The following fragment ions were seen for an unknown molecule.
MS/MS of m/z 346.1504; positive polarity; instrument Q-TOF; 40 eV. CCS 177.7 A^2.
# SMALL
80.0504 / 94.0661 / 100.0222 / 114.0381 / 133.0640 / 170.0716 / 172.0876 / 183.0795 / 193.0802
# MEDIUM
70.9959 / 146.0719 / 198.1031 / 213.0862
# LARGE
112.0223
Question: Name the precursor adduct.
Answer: [M+H]+
Question: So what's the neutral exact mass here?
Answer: 345.1423
Question: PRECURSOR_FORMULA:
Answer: C17H21FN5S+
Question: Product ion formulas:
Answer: 213.0862 C10H14FN2S+, 198.1031 C12H12N3+, 112.0223 C5H6NS+
Question: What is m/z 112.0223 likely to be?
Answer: C5H6NS+
Question: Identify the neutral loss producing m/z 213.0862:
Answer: C7H7N3
Question: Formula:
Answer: C17H20FN5S
Question: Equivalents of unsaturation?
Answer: 10
Question: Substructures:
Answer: tertiary amine; nitrile; pyridine; pyrrolidine; thiazole
Question: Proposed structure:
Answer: Cc1nc(CN2CC(F)CC2CN(C)c2ccc(C#N)cn2)cs1
